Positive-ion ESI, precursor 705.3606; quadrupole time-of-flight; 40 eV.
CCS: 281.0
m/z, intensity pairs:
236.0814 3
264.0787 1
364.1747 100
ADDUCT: [2M+Na]+
NEUTRAL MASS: 341.1852
FORMULA: C18H23N5O2
PRECURSOR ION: C36H46N10NaO4+
FRAGMENTS: 364.1747 C18H23N5NaO2+
NAME: 5-cyano-N-[1-(4-methylpiperazine-1-carbonyl)cyclopentyl]pyridine-2-carboxamide
SMILES: CN1CCN(C(=O)C2(NC(=O)c3ccc(C#N)cn3)CCCC2)CC1
